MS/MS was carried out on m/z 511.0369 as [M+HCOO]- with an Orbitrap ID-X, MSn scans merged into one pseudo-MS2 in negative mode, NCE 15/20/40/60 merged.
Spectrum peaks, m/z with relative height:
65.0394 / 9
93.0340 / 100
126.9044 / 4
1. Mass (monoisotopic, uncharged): 466.0390
2. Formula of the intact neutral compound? C19H19IN2O4
3. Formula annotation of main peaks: 126.9044 I-; 93.0340 C6H5O-; 65.0394 C5H5-
4. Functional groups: amide, alcohol, carbamate, benzene ring, pyrrolidine
5. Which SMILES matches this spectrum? Cc1cc(I)ccc1NC(=O)C1CC(O)CN1C(=O)Oc1ccccc1
6. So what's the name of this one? phenyl 4-hydroxy-2-[(4-iodo-2-methylphenyl)carbamoyl]pyrrolidine-1-carboxylate
